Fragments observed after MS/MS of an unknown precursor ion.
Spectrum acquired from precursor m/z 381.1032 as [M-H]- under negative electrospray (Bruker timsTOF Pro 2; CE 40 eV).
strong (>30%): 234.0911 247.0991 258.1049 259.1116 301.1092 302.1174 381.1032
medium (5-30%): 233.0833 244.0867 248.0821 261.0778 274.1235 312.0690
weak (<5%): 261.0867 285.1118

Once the [M-H]- adduct is accounted for, M = 381.1032 + 1.0073 = 382.1105 Da.
Mass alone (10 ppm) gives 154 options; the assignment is C19H18N4O3S, error +1.3 ppm, RDBE 13.
Breaking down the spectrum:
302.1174 C18H14N4O-, loss of CH3O2S
301.1092 C18H13N4O-, loss of CH4O2S
261.0778 C15H9N4O-, loss of C4H8O2S
248.0821 C15H10N3O-, loss of C4H7NO2S
247.0991 C15H11N4-, loss of C4H6O3S
Structural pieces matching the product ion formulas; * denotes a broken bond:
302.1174 *c1ccc2ncnc(Nc3ccc(NC(=O)C4CC4)cc3)c2c1
301.1092 *c1ccc2ncnc(Nc3ccc(NC(=O)C4CC4)cc3)c2c1
261.0778 *C(=O)Nc1ccc(Nc2ncnc3ccc(*)cc23)cc1
Correct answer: CS(=O)(=O)c1ccc2ncnc(Nc3ccc(NC(=O)C4CC4)cc3)c2c1 with formula C19H18N4O3S
